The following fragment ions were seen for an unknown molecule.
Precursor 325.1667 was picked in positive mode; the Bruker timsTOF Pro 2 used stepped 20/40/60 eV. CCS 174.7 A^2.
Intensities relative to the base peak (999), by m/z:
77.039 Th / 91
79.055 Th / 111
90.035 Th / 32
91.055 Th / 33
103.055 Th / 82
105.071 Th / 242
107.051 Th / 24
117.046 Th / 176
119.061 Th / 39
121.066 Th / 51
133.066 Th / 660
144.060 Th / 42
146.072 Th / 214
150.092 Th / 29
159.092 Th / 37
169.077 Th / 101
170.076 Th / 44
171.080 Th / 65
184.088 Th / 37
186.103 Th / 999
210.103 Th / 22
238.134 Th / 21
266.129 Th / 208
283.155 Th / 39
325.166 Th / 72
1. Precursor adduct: [M+H]+
2. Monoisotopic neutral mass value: 324.1586
3. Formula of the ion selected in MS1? C18H21N4O2+
4. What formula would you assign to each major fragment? 266.129 C16H16N3O+, 186.103 C11H12N3+, 169.077 C11H9N2+, 146.072 C8H8N3+, 133.066 C9H9O+, 117.046 C7H5N2+, 105.071 C8H9+, 79.055 C6H7+
5. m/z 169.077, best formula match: C11H9N2+
6. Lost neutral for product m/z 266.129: C2H5NO
7. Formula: C18H20N4O2
8. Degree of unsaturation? 11
9. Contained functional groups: amide; aniline nitrogen; nitrile; pyridine; pyrrolidine; furan
10. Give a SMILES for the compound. O=C(C)NCc1ccc(C2CCCN2c2nccc(C)c2C#N)o1
